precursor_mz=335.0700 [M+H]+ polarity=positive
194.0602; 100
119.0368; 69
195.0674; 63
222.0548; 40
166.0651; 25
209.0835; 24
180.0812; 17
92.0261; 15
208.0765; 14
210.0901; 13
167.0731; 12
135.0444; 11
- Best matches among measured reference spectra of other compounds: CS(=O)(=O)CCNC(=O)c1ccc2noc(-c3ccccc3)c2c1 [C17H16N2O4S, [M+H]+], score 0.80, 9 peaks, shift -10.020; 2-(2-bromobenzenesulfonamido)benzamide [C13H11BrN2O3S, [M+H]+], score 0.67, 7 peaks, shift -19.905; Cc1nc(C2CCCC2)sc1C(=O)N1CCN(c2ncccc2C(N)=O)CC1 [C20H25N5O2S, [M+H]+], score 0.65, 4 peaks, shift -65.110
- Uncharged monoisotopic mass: 334.0623
- Formulas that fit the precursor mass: C15H14N2O5S (+1.1 ppm), C17H11N4O2P (+2.3 ppm), C10H9F3N6O4 (-3.0 ppm); 102 CHNOPSFCl formulas within 10 ppm
- Give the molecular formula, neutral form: C15H14N2O5S
- What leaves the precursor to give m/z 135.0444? C7H8N2O3S
- What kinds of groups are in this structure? ester, amide, methoxy, aniline nitrogen, sulfonamide, benzene ring
- Structure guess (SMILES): c1ccc(C(N)=O)c(NS(=O)(=O)c2ccc(C(=O)OC)cc2)c1
- Which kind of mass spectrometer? Bruker timsTOF Pro 2
- Collision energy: 40 eV
- Collision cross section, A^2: 174.8
